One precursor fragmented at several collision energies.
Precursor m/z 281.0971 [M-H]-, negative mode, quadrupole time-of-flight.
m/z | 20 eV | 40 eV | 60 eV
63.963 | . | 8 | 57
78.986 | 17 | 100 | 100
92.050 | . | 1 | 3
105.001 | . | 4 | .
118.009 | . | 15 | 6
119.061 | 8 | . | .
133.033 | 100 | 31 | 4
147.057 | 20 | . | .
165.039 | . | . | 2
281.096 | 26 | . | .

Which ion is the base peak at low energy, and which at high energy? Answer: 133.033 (C5H9O2S-) and 78.986 (CH3O2S-), respectively.
{"fragments": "147.057 C8H7N2O-; 133.033 C5H9O2S-; 118.009 C4H6O2S-; 78.986 CH3O2S-; 63.963 O2S-", "formula": "C13H18N2O3S", "smiles": "Cc1cnccc1CNC(=O)C1(S(C)(=O)=O)CCC1"}
